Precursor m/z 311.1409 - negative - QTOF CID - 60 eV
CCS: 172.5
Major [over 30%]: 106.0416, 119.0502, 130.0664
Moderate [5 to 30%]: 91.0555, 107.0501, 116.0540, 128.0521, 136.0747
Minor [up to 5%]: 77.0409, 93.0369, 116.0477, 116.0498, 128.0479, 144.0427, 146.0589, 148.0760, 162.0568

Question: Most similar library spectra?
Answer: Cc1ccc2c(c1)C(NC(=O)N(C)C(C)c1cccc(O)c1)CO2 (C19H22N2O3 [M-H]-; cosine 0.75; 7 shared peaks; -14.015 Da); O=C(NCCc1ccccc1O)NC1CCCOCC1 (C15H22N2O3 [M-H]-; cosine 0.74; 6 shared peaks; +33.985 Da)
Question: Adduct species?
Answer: [M-H]-
Question: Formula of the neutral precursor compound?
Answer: C18H20N2O3
Question: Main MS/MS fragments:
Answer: 130.0664 C9H8N-, 119.0502 C8H7O-, 106.0416 C7H6O-
Question: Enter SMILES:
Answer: O=C(NCCc1cccc(O)c1)NC1c2ccccc2CC1O
